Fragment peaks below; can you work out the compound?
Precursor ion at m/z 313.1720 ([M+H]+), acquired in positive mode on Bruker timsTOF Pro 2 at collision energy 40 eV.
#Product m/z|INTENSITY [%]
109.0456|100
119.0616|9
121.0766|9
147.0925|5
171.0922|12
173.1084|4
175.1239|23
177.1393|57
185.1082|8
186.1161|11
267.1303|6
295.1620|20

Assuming [M+H]+, subtracting the adduct gives 313.1720 - 1.0073 = 312.1647 Da for the neutral.
10 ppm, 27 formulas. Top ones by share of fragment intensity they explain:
C16H22F2N2O2 -0.7 ppm, 92%
C19H21FN2O +3.0 ppm, 100%
C12H18F2N8 +7.9 ppm, 93%
In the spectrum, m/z 295.1620 is attributed to C19H20FN2+ from C19H21FN2O, which C12H18F2N8 cannot reproduce.
C19H21FN2O (+3.0 ppm, RDBE 10) gives the best fit to the product ions.
Annotated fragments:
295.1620 C19H20FN2+, loss of water (H2O)
267.1303 C17H16FN2+, loss of C2H6O
171.0922 C11H11N2+, loss of C8H11FO
121.0766 C7H9N2+, loss of C12H13FO
109.0456 C7H6F+, loss of C12H16N2O; fluorobenzyl
Which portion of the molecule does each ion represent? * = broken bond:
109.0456 *Cc1cccc(F)c1
So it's O=C(Cc1cccc(F)c1)Nc1ccccc1N1CCCCC1, which fits C19H21FN2O.
Other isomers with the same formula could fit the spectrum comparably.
